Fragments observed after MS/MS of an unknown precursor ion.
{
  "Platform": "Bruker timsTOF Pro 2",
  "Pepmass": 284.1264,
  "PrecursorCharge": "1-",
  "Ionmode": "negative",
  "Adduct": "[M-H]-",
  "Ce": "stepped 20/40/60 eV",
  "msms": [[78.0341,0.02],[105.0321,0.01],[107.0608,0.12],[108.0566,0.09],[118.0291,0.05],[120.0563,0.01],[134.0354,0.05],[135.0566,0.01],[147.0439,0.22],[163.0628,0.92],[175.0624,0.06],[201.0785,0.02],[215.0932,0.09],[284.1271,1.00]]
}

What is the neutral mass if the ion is [M-H]-? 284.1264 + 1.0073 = 285.1337 Da.
24 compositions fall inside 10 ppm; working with C13H15N7O (-0.5 ppm; RDBE 10).
Fragment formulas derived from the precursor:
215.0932 C11H11N4O-, loss of C2H3N3
175.0624 C8H7N4O-, loss of C5H7N3
163.0628 C7H7N4O-, loss of C6H7N3
108.0566 C5H6N3-, loss of C8H8N4O
107.0608 C6H7N2-, loss of C7H7N5O
Suggested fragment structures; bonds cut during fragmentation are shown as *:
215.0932 *C1CCCN1Cc1cc(=O)n2nccc2[nH]1
175.0624 *CN(*)Cc1cc(=O)n2nccc2[nH]1
163.0628 *N(*)Cc1cc(=O)n2nccc2[nH]1
108.0566 *CCC(*)c1ncn[nH]1
The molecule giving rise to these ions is O=c1cc(CN2CCCC2c2ncn[nH]2)[nH]c2ccnn12 (C13H15N7O).
WARNING: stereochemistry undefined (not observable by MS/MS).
